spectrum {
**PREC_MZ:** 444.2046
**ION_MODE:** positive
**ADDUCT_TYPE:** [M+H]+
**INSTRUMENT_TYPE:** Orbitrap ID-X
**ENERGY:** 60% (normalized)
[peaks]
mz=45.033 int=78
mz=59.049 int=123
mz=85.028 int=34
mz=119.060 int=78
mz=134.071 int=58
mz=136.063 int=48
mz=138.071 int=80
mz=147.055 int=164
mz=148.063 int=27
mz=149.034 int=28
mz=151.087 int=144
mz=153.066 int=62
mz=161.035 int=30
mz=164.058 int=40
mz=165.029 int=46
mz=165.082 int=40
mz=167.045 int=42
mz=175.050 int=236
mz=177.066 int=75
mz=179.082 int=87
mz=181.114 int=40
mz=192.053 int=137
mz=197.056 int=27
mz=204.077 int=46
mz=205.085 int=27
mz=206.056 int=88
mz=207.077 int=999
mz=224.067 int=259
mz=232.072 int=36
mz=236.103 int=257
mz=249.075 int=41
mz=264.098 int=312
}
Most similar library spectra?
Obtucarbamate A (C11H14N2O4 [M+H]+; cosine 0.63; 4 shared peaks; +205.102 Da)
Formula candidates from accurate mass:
C22H26FN5O4 (+1.0 ppm), C14H27F6N5O4 (+1.4 ppm), C19H32F3NO5S (+4.5 ppm); 69 CHNOPSFCl formulas within 5 ppm
Elemental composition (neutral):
C22H26FN5O4
Key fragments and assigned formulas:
264.098 C12H14N3O4+, 236.103 C11H14N3O3+, 207.077 C10H11N2O3+, 175.050 C9H7N2O2+, 59.049 C3H7O+
Connectivity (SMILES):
COCCn1c(C(=O)N2CCN(c3ccccc3F)CC2)cc2c(=O)n(C)c(=O)n(C)c21
